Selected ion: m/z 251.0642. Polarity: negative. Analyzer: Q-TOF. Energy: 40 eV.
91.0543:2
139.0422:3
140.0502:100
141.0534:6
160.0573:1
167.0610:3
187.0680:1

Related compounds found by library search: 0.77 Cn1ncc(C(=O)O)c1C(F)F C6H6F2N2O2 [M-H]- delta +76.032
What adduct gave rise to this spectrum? [M-H]-
Give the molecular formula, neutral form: C12H10F2N2O2
Ion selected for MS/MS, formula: C12H9F2N2O2-
Annotate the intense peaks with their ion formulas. 140.0502 C10H6N-
Structure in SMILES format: Cc1ccccc1-n1ncc(C(=O)O)c1C(F)F
